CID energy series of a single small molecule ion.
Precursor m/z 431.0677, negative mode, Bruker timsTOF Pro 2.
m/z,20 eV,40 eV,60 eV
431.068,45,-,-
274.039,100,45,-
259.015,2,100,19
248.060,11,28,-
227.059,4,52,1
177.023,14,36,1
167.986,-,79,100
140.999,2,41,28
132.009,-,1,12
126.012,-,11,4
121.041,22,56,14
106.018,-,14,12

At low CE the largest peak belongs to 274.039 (C13H9ClN3O2-); by high CE, 167.986 (C7H3ClNO2-) is largest.
Q: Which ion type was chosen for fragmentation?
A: [M-H]-
Q: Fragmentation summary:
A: 274.039 C13H9ClN3O2-, 248.060 C12H11ClN3O-, 227.059 C10H12ClN2O2-, 177.023 C9H6ClN2-, 167.986 C7H3ClNO2-, 132.009 C7H2NO2-, 126.012 C6H5ClN-, 121.041 C6H5N2O-
Q: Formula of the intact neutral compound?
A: C20H18Cl2N4O3
Q: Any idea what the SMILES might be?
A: COc1ccc(Cl)cc1NC(=O)CN(C)C(=O)c1cnn(-c2cccc(Cl)c2)c1
